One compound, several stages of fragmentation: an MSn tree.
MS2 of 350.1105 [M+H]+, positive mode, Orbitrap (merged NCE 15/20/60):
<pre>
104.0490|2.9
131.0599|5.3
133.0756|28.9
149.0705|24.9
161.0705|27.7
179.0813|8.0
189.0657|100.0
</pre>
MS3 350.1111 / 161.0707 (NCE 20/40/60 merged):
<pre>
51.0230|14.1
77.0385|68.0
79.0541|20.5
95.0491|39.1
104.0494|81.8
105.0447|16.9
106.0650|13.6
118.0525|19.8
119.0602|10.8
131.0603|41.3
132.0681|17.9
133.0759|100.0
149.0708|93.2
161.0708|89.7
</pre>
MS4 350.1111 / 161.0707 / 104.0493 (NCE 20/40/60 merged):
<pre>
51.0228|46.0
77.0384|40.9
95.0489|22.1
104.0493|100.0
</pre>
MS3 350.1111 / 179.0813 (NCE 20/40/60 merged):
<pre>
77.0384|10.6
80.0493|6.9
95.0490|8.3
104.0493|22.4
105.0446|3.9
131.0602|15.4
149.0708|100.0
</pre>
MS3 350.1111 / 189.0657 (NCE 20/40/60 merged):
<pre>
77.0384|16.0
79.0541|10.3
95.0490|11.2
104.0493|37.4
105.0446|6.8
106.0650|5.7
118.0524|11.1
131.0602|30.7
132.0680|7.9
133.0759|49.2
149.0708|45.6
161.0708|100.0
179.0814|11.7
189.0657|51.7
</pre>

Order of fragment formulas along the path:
C17H15F3N3O2+, minus C8H6F3NO gives C9H9N2O+, minus C2H3NO gives C7H6N+
C17H15F3N3O2+, minus C8H4F3N gives C9H11N2O2+
C17H15F3N3O2+, minus C7H6F3N gives C10H9N2O2+
{"formula": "C17H14F3N3O2", "smiles": "O=c1c(C#N)c(C)cc(C)n1CC(=O)Nc1ccccc1C(F)(F)F"}
